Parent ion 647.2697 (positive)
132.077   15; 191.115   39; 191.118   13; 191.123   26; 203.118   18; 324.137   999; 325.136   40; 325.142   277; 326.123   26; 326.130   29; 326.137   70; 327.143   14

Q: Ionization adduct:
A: [2M+H]+
Q: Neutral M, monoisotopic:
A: 323.1304
Q: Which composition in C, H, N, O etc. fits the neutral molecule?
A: C15H21N3O3S
Q: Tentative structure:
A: CCN1C(=O)CC(CNS(=O)(=O)C2CC2)C1c1cccnc1
Q: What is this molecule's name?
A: N-{[(2R,3S)-1-ethyl-5-oxo-2-(pyridin-3-yl)pyrrolidin-3-yl]methyl}cyclopropanesulfonamide
Q: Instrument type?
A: Bruker timsTOF Pro 2
Q: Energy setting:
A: 40 eV
Q: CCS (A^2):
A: 248.9
